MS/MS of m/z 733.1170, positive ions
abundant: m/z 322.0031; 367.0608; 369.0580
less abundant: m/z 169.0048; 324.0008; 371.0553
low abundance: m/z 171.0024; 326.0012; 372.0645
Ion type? [2M+H]+. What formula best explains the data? C17H16Cl2N2O3. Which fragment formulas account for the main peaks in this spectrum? 367.0608 C17H17Cl2N2O3+; 322.0031 C15H10Cl2NO3+; 169.0048 C8H6ClO2+. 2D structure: COc1ccc(Cl)cc1C(=O)Nc1ccc(Cl)c(C(=O)N(C)C)c1. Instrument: Bruker timsTOF Pro 2. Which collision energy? 20/40/60 eV combined. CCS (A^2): 252.3.
